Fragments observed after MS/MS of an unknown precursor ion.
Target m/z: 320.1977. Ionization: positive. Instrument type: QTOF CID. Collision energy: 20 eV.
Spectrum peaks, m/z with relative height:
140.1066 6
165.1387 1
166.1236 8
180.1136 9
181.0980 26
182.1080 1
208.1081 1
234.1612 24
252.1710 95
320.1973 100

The [M+H]+ assignment implies a neutral mass of 320.1977 - 1.0073 = 319.1904 Da.
Within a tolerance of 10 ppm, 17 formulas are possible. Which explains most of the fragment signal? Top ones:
C10H25N9OS +0.5 ppm, 100%
C15H30NO4P -2.6 ppm, 100%
C17H25N3O3 +2.6 ppm, 100%
C11H26N7O2P +5.8 ppm, 99%
C10H22FN9O2 +7.4 ppm, 99%
Result: C17H25N3O3 (+2.6 ppm, RDBE 7). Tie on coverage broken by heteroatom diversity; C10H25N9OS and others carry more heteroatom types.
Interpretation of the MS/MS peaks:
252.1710 C13H22N3O2+, loss of C4H4O
234.1612 C13H20N3O+, loss of C4H6O2
181.0980 C9H13N2O2+, loss of C8H13NO
180.1136 C9H14N3O+, loss of C8H12O2
166.1236 C10H16NO+, loss of C7H10N2O2
140.1066 C8H14NO+, loss of C9H12N2O2
Fragmentation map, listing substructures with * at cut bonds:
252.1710 *N1CCN(C(=O)c2cc(C(C)C)on2)C(C)(C)C1
181.0980 *CCN(*)C(=O)c1cc(C(C)C)on1
166.1236 *CCN(CC(*)(C)C)C(=O)C1CC1
140.1066 *N(CC(*)(C)C)C(=O)C1CC1
Match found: C17H25N3O3 / n1oc(C(C)C)cc1C(=O)N1CCN(C(=O)C2CC2)CC1(C)C
